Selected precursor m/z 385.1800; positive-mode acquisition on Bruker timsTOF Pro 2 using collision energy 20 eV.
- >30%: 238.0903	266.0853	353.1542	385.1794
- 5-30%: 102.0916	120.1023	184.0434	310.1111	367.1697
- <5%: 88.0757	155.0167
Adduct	[M+H]+
Neutral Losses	CH4O (methanol) to 353.1542
Formula	C18H28N2O5S
Groups	amide; alcohol; methoxy; sulfonamide; benzene ring; piperidine
Smiles	COCCN(CCO)C(=O)C1CCN(S(=O)(=O)c2ccc(C)cc2)CC1
Name	N-(2-hydroxyethyl)-N-(2-methoxyethyl)-1-(4-methylbenzenesulfonyl)piperidine-4-carboxamide
